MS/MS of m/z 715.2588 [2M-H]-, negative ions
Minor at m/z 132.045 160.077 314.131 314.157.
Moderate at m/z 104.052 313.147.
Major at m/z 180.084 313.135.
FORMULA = C19H19FN2O4
SMILES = O=C(NC(C(=O)O)c1ccccc1)c1ccc(N2CCOCC2)c(F)c1
INSTRUMENT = Bruker timsTOF Pro 2
COLLISION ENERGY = 60 eV
CCS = 269.3
